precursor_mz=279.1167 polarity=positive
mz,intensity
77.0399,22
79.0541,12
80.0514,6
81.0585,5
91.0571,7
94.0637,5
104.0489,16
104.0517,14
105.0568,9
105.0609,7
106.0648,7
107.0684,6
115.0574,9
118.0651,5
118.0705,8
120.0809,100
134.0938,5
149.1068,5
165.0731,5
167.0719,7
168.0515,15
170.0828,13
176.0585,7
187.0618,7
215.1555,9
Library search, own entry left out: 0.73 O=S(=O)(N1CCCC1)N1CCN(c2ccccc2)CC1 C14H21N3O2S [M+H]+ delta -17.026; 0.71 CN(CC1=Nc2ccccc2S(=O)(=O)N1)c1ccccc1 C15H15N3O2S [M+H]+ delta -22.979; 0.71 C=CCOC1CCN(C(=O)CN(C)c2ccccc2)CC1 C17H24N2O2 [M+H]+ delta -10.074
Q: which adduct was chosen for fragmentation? [M+H-H2O]+
Molecule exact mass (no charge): 296.1195
Neutral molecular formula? C14H20N2O3S
2D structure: CN(C)c1cccc(S(=O)(=O)N2CC(O)(C3CC3)C2)c1
MS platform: Bruker timsTOF Pro 2
Energy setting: stepped 20/40/60 eV
CCS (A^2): 163.2
